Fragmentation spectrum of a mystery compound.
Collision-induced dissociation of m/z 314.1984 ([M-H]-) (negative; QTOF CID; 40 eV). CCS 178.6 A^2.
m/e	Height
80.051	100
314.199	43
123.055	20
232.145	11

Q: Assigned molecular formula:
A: C17H25N5O
Q: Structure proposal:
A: Cc1cc[nH]c1C(=O)NCC1CCCN(C)C1c1ccnn1C
